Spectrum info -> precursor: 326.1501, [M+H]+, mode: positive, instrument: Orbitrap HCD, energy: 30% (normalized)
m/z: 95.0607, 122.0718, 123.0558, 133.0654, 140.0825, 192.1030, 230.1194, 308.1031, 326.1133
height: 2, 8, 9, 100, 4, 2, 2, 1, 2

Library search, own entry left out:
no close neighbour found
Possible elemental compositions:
C18H19N3O3 (+0.6 ppm), C15H23ClF3NO (+2.5 ppm), C13H19F4N3O2 (+4.6 ppm); 19 CHNOPSFCl formulas within 5 ppm
Determine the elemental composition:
C18H19N3O3
What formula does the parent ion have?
C18H20N3O3+
